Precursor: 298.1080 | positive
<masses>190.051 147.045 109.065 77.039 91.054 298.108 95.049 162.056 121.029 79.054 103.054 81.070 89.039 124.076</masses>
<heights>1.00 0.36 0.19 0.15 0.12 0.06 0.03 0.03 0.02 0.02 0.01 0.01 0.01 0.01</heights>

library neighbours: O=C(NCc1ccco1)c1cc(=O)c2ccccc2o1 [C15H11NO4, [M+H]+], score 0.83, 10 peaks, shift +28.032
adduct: [M+H]+
formula: C17H15NO4
fragments: 190.051 C10H8NO3+; 147.045 C9H7O2+; 109.065 C7H9O+
groups: amide, benzene ring, furan
smiles: Cc1ccc(C(C)NC(=O)c2cc(=O)c3ccccc3o2)o1
instrument: Bruker timsTOF Pro 2
collision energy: 20/40/60 eV combined
ccs: 173.9
